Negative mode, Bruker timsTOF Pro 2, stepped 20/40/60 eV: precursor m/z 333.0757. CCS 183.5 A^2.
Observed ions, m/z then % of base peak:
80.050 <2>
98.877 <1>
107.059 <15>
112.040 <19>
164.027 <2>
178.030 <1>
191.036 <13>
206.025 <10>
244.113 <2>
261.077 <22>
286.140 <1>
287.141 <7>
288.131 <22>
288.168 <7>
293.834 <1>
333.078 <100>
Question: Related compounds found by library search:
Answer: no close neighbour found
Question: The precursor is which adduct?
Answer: [M-H]-
Question: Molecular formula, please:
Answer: C15H15ClN4O3
Question: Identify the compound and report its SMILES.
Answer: c1cccc(-n2nnc(C(=O)N3CCC(C(=O)O)C3)c2C)c1Cl
Question: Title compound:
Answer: 1-[1-(2-chlorophenyl)-5-methyl-1H-1,2,3-triazole-4-carbonyl]pyrrolidine-3-carboxylic acid
